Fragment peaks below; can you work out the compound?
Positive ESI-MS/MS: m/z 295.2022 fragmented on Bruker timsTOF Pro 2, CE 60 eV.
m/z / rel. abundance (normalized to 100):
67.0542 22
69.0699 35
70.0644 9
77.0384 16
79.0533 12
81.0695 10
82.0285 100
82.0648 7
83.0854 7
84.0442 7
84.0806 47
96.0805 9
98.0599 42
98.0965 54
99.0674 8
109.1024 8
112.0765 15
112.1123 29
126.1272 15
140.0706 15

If [M+H]+ is correct, the neutral compound is 295.2022 - 1.0073 = 294.1949 Da.
Candidate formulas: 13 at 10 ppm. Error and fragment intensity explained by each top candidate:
C9H26N8OS -0.4 ppm, 72%
C16H26N2O3 +2.0 ppm, 100%
C10H27N6O2P +5.5 ppm, 69%
C14H23FN6 -6.5 ppm, 94%
Alternative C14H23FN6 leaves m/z 140.0706 unexplained; C16H26N2O3 annotates it as C7H10NO2+.
C16H26N2O3 explains the most fragment signal, so it is taken as the formula (+2.0 ppm, 5 rings plus double bonds).
Assign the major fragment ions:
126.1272 C8H16N+, loss of C8H11NO3
112.1123 C7H14N+, loss of C9H13NO3
98.0965 C6H12N+, loss of C10H15NO3
98.0599 C5H8NO+, loss of C11H19NO2
84.0806 C5H10N+, loss of C11H17NO3
82.0285 C4H4NO+, loss of C12H23NO2
77.0384 C6H5+, loss of C10H22N2O3
69.0699 C5H9+, loss of C11H18N2O3
67.0542 C5H7+, loss of C11H20N2O3
Which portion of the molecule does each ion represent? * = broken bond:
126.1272 *N1CCCCC(C)(C)C1
Match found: C16H26N2O3 / CC1(C)CCCCN(C(=O)C(=O)N2CC3CCC(C2)O3)C1
